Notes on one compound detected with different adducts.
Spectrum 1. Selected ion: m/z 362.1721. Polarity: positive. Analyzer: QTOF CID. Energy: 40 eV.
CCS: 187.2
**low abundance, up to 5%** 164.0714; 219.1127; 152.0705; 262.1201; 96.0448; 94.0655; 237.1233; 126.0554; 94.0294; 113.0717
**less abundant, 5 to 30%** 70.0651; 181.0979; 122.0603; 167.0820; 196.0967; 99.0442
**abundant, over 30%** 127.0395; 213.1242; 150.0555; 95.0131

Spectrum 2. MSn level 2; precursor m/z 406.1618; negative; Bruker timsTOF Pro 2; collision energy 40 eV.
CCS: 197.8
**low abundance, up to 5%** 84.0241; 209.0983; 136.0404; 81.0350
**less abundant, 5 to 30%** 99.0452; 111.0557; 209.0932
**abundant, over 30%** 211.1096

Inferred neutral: 361.1648 from 362.1721 as [M+H]+; 361.1636 from 406.1618 as [M+HCOO]-
Formula: C18H23N3O5
Fragments: from the [M+HCOO]- precursor, 211.1096 C10H15N2O3-, 209.0932 C10H13N2O3-, 136.0404 C7H6NO2-, 111.0557 C5H7N2O-, 99.0452 C5H7O2-
Smiles: c1(C2CCC2)nocc1C(=O)N1CCC(NC(=O)C2(C(=O)OC)CC2)C1
